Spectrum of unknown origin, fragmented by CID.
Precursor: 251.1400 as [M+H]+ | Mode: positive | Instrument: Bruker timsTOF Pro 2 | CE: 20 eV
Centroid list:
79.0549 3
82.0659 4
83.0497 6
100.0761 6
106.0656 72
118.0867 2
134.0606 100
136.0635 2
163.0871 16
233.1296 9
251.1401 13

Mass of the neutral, [M+H]+ basis: 251.1400 - 1.0073 = 250.1327 Da
Neutral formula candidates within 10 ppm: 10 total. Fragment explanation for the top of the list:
C10H19FN2O4 -0.6 ppm, 6%
C13H18N2O3 +3.9 ppm, 98%
C11H15FN6 -6.0 ppm, 34%
C7H19N6O2P +8.0 ppm, 53%
Scoring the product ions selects C13H18N2O3 (mass error +3.9 ppm, RDBE 6).
Peak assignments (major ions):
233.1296 C13H17N2O2+, loss of water (H2O)
163.0871 C9H11N2O+, loss of C4H8O2
134.0606 C8H8NO+, loss of C5H11NO2
106.0656 C7H8N+, loss of C6H11NO3
100.0761 C5H10NO+, loss of C8H9NO2
83.0497 C5H7O+, loss of C8H12N2O2
82.0659 C5H8N+, loss of C8H11NO3
Compound: O=C(NCC1(O)CCOC1)c1[nH]ccc1C1CC1; Formula: C13H18N2O3
